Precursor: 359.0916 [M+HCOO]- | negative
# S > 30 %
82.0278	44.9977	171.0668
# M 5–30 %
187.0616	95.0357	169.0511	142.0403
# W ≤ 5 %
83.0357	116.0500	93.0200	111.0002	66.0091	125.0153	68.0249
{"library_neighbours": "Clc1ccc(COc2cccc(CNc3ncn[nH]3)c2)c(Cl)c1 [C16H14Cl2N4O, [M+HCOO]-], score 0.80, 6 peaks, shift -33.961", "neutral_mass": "314.0934", "formula": "C16H15ClN4O", "precursor_ion": "C17H16ClN4O3-", "fragments": "171.0668 C9H7N4-, 95.0357 C3H3N4-, 83.0357 C2H3N4-, 82.0278 C2H2N4-", "groups": "benzene ring; aryl chloride", "name": "N-{2-[(3-chlorobenzyl)oxy]benzyl}-1H-1,2,4-triazol-3-amine", "smiles": "Clc1cccc(COc2ccccc2CNc2ncn[nH]2)c1", "instrument": "Orbitrap ID-X", "collision_energy": "NCE 60"}
